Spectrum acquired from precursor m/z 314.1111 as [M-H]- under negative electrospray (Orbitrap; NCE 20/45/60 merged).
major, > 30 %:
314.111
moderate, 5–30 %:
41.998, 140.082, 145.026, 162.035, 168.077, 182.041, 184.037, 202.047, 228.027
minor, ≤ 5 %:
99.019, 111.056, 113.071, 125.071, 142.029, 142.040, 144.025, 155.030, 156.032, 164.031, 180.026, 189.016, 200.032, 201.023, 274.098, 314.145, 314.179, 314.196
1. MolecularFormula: C14H16F3N3O2
2. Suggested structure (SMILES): O=C(CNC(=O)c1cccc(C(F)(F)F)c1)NC1CCNC1
